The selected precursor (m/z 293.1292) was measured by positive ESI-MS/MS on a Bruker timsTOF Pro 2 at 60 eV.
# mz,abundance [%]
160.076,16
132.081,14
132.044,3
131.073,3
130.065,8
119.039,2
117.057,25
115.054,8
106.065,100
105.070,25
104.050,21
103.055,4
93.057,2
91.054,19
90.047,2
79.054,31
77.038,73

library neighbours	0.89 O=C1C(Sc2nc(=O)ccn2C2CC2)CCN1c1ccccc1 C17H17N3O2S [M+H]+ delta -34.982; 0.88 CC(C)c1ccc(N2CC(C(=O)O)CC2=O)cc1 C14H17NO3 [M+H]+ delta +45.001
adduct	[M+H-CH3OH]+
formula	C19H20N2O3
fragments	117.057 C8H7N+; 106.065 C7H8N+; 105.070 C8H9+; 79.054 C6H7+; 77.038 C6H5+
smiles	COC(C(=O)NC1CCN(c2ccccc2)C1=O)c1ccccc1
